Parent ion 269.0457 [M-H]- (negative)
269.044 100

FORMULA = C15H10O5
INSTRUMENT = Orbitrap ID-X
COLLISION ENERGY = 20% (normalized)
